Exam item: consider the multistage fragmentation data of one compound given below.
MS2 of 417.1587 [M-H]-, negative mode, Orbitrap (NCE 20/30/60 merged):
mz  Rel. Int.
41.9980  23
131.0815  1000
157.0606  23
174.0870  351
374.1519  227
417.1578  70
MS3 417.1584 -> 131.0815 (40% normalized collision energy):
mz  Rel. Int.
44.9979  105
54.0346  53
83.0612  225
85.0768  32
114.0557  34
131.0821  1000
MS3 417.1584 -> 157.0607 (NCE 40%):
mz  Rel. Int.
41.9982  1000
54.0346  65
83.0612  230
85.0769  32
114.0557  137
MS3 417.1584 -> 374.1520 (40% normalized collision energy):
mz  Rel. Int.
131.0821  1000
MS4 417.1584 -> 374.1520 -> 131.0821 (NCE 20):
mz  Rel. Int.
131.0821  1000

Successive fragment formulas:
C20H25N4O4S- -(C14H16N2OS)-> C6H9N2O3-
C20H25N4O4S- -(CHNO)-> C19H24N3O3S- -(C14H13NOS)-> C5H11N2O2-
FORMULA: C20H26N4O4S
CLASS: Organic acids and derivatives > Carboxylic acids and derivatives > Amino acids, peptides, and analogues
SMILES: CC(C)c1ccc(-c2nc(CC(=O)NC(CCCNC(N)=O)C(=O)O)cs2)cc1
